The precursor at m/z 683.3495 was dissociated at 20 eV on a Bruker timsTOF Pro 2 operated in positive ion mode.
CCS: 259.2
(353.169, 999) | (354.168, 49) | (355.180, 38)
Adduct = [2M+Na]+
Formula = C16H22N6O2
